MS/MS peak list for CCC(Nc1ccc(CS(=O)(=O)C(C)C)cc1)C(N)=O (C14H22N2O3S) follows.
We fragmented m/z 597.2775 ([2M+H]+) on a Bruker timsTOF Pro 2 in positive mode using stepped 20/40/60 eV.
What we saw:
>30%:
191.1183 [C11H15N2O+]
5-30%:
146.0969 [C10H12N+] 254.1220 [C13H20NO2S+]
Collision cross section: 227.7
